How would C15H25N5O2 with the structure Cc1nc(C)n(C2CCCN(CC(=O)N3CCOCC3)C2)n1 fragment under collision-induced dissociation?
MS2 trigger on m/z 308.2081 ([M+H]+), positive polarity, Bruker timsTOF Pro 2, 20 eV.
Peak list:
96.0814:6[C6H10N+] 211.1451:100[C11H19N2O2+] 308.2091:36[C15H26N5O2+]
Ion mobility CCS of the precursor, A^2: 174.4
